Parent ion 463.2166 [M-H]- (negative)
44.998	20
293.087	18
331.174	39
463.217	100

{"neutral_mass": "464.2258", "formula": "C21H36O11", "rdbe": "4", "smiles": "CC12CCC(C(OC3OC(COC4OCC(O)(CO)C4O)C(O)C(O)C3O)C1)C(C)(C)O2", "instrument": "Orbitrap ID-X", "collision_energy": "NCE 20"}
